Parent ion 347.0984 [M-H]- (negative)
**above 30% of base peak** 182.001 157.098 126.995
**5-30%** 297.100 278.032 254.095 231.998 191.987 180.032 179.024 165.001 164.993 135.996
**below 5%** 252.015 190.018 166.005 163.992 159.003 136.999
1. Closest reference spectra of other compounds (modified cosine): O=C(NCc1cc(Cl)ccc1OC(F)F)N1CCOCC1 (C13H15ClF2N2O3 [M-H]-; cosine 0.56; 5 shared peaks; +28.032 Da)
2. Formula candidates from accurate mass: C15H19ClF2N2O3 (+1.3 ppm), C14H19F2N2O4P (+1.8 ppm), C13H21N2O7P (-8.5 ppm); 97 CHNOPSFCl formulas within 10 ppm
3. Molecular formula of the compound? C15H19ClF2N2O3
4. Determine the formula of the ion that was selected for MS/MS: C15H18ClF2N2O3-
5. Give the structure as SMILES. C(NC(=O)N1CCOCC1CC)c1cc(Cl)ccc1OC(F)F
6. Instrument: Bruker timsTOF Pro 2
7. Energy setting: 40 eV
8. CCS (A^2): 173.8
